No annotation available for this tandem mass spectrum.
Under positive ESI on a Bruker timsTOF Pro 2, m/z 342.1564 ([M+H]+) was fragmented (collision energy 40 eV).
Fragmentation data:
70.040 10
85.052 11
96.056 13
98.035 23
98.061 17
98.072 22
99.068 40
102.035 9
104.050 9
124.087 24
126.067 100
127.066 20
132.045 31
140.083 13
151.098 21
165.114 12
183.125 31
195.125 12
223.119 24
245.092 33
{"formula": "C17H19N5O3", "smiles": "CCn1cnnc1C1CN(C(=O)COc2ccc(C#N)cc2)CCO1", "name": "4-{2-[2-(4-ethyl-4H-1,2,4-triazol-3-yl)morpholin-4-yl]-2-oxoethoxy}benzonitrile"}
